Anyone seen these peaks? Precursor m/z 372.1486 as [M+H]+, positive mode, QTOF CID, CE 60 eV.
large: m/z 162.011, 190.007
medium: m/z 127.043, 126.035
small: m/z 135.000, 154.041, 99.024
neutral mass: 371.1401
formula: C20H22ClN3O2
name: 1'-(6-chloroquinoline-8-carbonyl)-[1,4'-bipiperidin]-2-one
smiles: O=C(c1cc(Cl)cc2cccnc12)N1CCC(N2CCCCC2=O)CC1
